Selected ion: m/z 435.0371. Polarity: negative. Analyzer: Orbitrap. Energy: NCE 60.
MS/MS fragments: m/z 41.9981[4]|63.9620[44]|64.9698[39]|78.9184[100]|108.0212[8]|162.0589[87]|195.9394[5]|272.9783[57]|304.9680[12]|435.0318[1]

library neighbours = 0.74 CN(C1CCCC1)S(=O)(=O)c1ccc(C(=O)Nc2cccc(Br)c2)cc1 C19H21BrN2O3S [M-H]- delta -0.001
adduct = [M-H]-
formula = C19H21BrN2O3S
fragments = 272.9783 C13H8BrNO-, 162.0589 C6H12NO2S-, 78.9184 Br-, 64.9698 HO2S-, 63.9620 O2S-
class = Benzene and substituted derivatives / Anilides
groups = amide, sulfonamide, benzene ring, aryl bromide
smiles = S(=O)(=O)(c1cccc(C(=O)Nc2cccc(Br)c2)c1)N1CCCCCC1
name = AK-7
